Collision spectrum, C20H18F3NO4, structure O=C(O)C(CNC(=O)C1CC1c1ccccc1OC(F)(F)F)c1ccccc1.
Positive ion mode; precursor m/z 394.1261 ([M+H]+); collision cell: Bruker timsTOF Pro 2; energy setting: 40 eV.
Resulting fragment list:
- large, > 30 %: 115.0547 [C9H7+]; 143.0496 [C10H7O+]; 229.0475 [C11H8F3O2+]
- medium, 5–30 %: 103.0549; 120.0813 [C8H10N+]; 135.0610; 145.0453; 148.0764; 201.0529 [C10H8F3O+]; 209.0413 [C11H7F2O2+]; 211.0372 [C11H6F3O+]; 239.0431
- small, ≤ 5 %: 171.0558
